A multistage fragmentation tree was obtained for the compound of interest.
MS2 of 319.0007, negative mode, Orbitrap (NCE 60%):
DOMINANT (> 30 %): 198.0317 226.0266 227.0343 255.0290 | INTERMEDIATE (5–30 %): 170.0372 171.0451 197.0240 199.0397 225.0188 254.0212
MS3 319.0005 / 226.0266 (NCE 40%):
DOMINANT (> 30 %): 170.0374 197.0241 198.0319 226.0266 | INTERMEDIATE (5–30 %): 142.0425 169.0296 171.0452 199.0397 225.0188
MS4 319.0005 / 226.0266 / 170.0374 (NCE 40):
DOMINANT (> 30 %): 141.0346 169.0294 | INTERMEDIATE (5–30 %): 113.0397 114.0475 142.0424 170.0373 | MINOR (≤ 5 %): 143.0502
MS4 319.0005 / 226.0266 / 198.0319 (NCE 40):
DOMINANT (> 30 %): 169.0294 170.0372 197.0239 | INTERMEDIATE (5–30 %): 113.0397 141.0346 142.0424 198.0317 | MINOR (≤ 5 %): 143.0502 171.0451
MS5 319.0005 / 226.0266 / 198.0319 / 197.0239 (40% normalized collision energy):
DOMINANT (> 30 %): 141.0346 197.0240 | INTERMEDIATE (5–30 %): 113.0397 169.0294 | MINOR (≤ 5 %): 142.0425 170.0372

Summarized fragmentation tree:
C15H8ClO6-, minus C2H2ClO2 gives C13H6O4-, minus C2O2 gives C11H6O2-
C15H8ClO6-, minus C2H2ClO2 gives C13H6O4-, minus CO gives C12H6O3-, minus H gives C12H5O3-
ADDUCT	[M-H]-
FORMULA	C15H9ClO6
CLASS	Anthracenes / Anthraquinones
SMILES	O=C1c2cc(CO)cc(O)c2C(=O)c2c1cc(O)c(Cl)c2O
